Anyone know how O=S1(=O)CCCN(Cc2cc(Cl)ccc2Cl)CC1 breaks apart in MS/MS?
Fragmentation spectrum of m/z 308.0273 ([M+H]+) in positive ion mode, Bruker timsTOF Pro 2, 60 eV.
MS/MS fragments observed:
72.9844 3
89.0390 16 C7H5+
99.0000 11
122.9999 43 C7H4Cl+
124.0073 21 C7H5Cl+
132.9610 7
158.9764 100 C7H5Cl2+
